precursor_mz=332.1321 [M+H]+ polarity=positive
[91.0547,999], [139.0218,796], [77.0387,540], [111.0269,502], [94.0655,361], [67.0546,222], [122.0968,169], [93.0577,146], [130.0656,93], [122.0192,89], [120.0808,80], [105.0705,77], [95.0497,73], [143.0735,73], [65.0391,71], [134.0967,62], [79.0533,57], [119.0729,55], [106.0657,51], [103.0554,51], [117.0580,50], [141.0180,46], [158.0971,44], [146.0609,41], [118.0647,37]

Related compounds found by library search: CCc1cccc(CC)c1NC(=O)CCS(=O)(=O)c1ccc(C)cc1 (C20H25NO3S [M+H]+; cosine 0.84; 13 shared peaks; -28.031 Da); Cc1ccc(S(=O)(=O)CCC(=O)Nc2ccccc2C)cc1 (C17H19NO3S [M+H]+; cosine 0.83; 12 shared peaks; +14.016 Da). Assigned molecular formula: C18H21NO3S. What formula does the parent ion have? C18H22NO3S+. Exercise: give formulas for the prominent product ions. 139.0218 C7H7OS+; 130.0656 C9H8N+; 122.0968 C8H12N+; 111.0269 C6H7S+; 94.0655 C6H8N+; 93.0577 C6H7N+; 91.0547 C7H7+; 77.0387 C6H5+. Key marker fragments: 91.0547 = benzyl/tropylium; 77.0387 = phenyl. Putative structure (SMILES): CCc1ccccc1NC(=O)CCS(=O)(=O)c1ccc(C)cc1. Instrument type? Bruker timsTOF Pro 2. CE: 60 eV. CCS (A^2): 180.5.
